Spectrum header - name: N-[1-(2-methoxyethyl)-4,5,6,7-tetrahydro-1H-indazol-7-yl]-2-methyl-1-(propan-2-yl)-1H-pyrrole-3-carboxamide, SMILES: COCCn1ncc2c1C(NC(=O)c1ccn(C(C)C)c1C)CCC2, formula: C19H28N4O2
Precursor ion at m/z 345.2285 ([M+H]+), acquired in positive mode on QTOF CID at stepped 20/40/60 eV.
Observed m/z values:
peaks = {179.119: 1.00, 345.229: 0.21, 150.093: 0.20, 149.108: 0.15, 147.093: 0.13, 121.077: 0.07, 108.045: 0.07, 167.118: 0.05, 107.063: 0.04, 124.113: 0.04, 120.081: 0.03, 94.066: 0.03, 82.066: 0.02}
Collision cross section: 189.9
